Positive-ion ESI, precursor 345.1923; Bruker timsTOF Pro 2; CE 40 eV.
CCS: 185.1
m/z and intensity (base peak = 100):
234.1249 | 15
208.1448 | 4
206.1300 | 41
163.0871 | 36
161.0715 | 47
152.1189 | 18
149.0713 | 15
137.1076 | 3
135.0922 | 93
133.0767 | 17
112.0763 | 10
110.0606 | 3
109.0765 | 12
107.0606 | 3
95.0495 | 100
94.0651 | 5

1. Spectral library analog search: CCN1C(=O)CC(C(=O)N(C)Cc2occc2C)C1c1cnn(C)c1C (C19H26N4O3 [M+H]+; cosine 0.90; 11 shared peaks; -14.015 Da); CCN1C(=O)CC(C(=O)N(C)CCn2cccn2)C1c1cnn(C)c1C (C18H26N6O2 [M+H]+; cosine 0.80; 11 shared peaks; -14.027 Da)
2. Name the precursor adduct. [M+H]+
3. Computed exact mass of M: 344.1848
4. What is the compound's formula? C18H24N4O3
5. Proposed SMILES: CCN1C(=O)CC(C(=O)NCc2occc2C)C1c1cnn(C)c1C
